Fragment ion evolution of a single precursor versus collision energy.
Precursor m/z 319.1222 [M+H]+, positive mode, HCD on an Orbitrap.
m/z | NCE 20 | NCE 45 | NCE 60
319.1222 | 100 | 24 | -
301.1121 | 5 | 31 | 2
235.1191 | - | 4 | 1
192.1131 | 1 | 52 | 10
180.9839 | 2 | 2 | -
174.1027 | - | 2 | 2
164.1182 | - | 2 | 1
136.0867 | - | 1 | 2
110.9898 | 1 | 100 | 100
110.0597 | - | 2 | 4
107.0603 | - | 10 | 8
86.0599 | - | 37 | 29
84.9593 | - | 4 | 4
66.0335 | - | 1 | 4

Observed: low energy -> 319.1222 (C15H19N4O2S+) base peak; high energy -> 110.9898 (C5H3OS+) base peak.
Which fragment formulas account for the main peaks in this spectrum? 301.1121 C15H17N4OS+, 192.1131 C10H14N3O+, 110.9898 C5H3OS+, 86.0599 C4H8NO+. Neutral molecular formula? C15H18N4O2S. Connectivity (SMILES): Cc1cc(N2CCOCC2)nc(CNC(=O)c2cccs2)n1.
